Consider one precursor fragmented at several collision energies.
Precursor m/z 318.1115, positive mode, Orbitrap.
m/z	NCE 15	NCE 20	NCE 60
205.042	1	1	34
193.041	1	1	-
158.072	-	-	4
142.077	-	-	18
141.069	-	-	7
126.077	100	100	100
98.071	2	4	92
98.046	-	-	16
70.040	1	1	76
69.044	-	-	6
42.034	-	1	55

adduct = [M+H]+
fragments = 205.042 C12H10ClO+; 142.077 C11H10+; 126.077 C4H8N5+; 98.046 C2H4N5+
formula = C15H16ClN5O
smiles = CCn1nnc(NCc2ccc(-c3cccc(Cl)c3C)o2)n1
